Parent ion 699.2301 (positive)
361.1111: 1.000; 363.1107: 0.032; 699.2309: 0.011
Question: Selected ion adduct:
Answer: [2M+Na]+
Question: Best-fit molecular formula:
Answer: C18H18N4OS
Question: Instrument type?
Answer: Bruker timsTOF Pro 2
Question: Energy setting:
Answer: 20 eV
Question: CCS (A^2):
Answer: 273.3
